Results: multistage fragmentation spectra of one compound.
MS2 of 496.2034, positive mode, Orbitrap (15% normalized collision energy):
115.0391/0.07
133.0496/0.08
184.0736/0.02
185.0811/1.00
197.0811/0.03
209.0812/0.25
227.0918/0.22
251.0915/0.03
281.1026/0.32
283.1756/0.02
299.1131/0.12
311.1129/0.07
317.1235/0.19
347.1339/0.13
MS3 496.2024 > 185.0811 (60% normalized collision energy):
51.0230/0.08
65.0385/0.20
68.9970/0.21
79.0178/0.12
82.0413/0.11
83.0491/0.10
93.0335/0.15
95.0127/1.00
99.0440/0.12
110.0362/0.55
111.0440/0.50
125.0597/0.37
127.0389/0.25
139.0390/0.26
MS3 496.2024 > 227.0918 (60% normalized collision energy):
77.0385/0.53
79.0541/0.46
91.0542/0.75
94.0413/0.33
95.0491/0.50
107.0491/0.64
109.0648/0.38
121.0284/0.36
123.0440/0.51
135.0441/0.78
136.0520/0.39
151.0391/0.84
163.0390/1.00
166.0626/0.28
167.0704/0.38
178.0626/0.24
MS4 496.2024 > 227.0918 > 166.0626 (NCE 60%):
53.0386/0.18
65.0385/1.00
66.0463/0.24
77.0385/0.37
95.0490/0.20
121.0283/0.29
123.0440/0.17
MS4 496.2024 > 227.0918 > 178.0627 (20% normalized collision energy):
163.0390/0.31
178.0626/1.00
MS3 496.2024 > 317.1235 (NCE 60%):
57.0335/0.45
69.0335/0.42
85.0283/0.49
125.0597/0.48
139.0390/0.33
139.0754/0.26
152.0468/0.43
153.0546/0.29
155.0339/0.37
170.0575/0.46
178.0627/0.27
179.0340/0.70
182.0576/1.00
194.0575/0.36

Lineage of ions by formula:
C20H34NO13+ -(C11H21NO9)-> C9H13O4+
C20H34NO13+ -(C9H19NO8)-> C11H15O5+ -(C2H5O2)-> C9H10O3+
C20H34NO13+ -(C9H19NO8)-> C11H15O5+ -(CH5O2)-> C10H10O3+
C20H34NO13+ -(C6H13NO5)-> C14H21O8+
Question: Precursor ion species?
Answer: [M+NH4]+
Question: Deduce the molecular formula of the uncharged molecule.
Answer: C20H30O13
Question: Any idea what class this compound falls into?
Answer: Organic oxygen compounds > Organooxygen compounds > Carbohydrates and carbohydrate conjugates
Question: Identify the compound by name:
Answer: Kelampayoside A
Question: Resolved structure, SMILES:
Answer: COc1cc(OC2OC(COC3OCC(O)(CO)C3O)C(O)C(O)C2O)cc(OC)c1OC
Question: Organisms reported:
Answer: Nauclea orientalis, Betula maximowicziana, Betula ermanii and 2 more
